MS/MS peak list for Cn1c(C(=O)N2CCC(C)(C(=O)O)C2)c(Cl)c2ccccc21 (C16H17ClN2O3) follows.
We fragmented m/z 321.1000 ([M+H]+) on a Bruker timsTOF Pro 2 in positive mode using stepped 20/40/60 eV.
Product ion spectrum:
[123.000 46] [164.027 18](C9H7ClN+) [192.022 100](C10H7ClNO+) [321.101 12](C16H18ClN2O3+).
